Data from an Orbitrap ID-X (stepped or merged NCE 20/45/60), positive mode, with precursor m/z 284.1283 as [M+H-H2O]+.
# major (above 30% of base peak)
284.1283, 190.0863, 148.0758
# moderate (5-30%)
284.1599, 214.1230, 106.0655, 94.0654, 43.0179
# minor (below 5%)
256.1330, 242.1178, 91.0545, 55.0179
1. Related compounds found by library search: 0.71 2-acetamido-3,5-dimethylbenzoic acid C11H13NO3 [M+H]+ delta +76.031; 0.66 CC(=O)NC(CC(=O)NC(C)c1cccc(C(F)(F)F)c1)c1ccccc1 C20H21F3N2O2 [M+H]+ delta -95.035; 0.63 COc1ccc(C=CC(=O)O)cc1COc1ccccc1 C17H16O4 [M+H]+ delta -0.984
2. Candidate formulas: C17H19NO4 (+0.6 ppm), C15H21F2NOS (+1.3 ppm), C10H25ClN3O3P (-2.1 ppm); 15 CHNOPSFCl formulas within 5 ppm
3. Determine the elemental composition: C17H19NO4
4. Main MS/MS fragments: 242.1178 C15H16NO2+; 214.1230 C14H16NO+; 190.0863 C11H12NO2+; 148.0758 C9H10NO+; 106.0655 C7H8N+; 94.0654 C6H8N+; 55.0179 C3H3O+; 43.0179 C2H3O+
5. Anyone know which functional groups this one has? carboxylic acid; amide; ketone; benzene ring
6. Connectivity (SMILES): CC(=O)c1cccc(NC(=O)C2C3CCC(C3)C2C(=O)O)c1
